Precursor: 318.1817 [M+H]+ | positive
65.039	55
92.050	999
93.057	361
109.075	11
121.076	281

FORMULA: C17H23N3O3
FRAGMENTS: 121.076 C7H9N2+; 93.057 C6H7N+; 92.050 C6H6N+
SMILES: CCC1CN(C(=O)C2CC(=O)N(Cc3ccccn3)C2)CCO1
INSTRUMENT: Bruker timsTOF Pro 2
COLLISION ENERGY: 60 eV
CCS: 175.9
